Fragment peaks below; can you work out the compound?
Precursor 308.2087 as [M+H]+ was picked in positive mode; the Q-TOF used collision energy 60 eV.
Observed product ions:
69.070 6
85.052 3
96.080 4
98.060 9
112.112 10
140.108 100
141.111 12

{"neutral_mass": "307.2008", "precursor_ion": "C15H26N5O2+", "fragments": "140.108 C8H14NO+; 112.112 C7H14N+; 98.060 C5H8NO+", "formula": "C15H25N5O2", "rdbe": "6", "groups": "lactam, urea, imidazole", "smiles": "CC(Cn1ccnc1)NC(=O)NCCN1CCCCCC1=O"}
